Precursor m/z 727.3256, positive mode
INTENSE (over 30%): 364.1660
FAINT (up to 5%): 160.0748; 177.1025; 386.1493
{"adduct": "[2M+H]+", "formula": "C21H21N3O3", "fragments": "364.1660 C21H22N3O3+", "rdbe": "13", "smiles": "c1(OC)ccc2[nH]cc(CC(=O)Nc3cccc(NC(=O)C4CC4)c3)c2c1", "instrument": "Bruker timsTOF Pro 2", "collision_energy": "20 eV", "ccs": "256.7"}
